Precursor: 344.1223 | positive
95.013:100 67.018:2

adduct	[M+H]+
candidate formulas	C17H20ClF2NO2 (-0.1 ppm), C10H22N3O8P (+1.7 ppm), C15H16F3N3O3 (+1.9 ppm), C13H27ClNO3PS (+3.6 ppm), C23H15F2N (-6.5 ppm); 71 CHNOPSFCl formulas within 10 ppm
formula	C15H16F3N3O3
fragments	95.013 C5H3O2+
smiles	C(F)(F)(F)CCc1noc(C2CCN(C(=O)c3ccoc3)CC2)n1
instrument	Bruker timsTOF Pro 2
collision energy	60 eV
ccs	173.0
